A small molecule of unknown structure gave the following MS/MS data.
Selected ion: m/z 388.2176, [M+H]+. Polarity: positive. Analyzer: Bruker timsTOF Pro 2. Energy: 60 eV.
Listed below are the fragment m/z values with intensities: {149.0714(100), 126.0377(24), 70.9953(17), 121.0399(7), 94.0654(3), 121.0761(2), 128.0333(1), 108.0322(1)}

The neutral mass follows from [M+H]+ as 388.2176 - 1.0073 = 387.2103 Da.
Elemental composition C20H29N5OS (+2.7 ppm, RDBE 9), picked from 54 formulas within 10 ppm.
Going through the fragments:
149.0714 C8H9N2O+, loss of C12H21N3S
126.0377 C6H8NS+, loss of C14H22N4O
121.0399 C6H5N2O+, loss of C14H25N3S
Putative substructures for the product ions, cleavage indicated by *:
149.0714 *C(=O)c1cnn2c1CCCC2
126.0377 *Cc1csc(CC)n1
Answer: C20H29N5OS, CCc1nc(CN2CCC(CNC(=O)c3cnn4c3CCCC4)CC2)cs1
